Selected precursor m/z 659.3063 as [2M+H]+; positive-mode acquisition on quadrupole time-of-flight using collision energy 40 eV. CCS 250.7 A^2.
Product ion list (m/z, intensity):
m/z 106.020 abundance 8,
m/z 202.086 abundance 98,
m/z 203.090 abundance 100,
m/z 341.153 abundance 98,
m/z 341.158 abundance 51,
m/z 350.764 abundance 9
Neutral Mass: 329.1488
Formula: C16H19N5O3
Fragments: 202.086 C12H12NO2+
Smiles: COCCn1cc(C(=O)Nc2nc(COC)n[nH]2)c2ccccc21
